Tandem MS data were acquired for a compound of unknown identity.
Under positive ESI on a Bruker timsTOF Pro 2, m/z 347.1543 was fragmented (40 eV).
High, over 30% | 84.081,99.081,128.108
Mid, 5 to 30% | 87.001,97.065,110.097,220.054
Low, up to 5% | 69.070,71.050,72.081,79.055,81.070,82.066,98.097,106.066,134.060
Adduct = [M+H]+
Neutral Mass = 346.1463
Precursor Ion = C17H23N4O2S+
Fragments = 220.054 C10H10N3OS+; 128.108 C7H14NO+; 110.097 C7H12N+; 99.081 C6H11O+; 97.065 C6H9O+; 87.001 C2H3N2S+; 84.081 C5H10N+; 72.081 C4H10N+
Formula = C17H22N4O2S
Rdbe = 9
Groups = amide, secondary amine, benzene ring
Smiles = s1c(CNC(C)C2CCCO2)nnc1C(=O)Nc1ccc(C)cc1
